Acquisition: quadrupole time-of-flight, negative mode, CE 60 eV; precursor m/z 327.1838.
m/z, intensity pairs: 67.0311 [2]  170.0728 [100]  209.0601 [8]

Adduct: [M-H]-
Neutral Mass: 328.1899
Formula: C18H24N4O2
Groups: amide, alcohol, benzene ring, pyrimidine
Smiles: CC(C)CC(Nc1ccnc(-c2ccccc2)n1)C(=O)NCCO
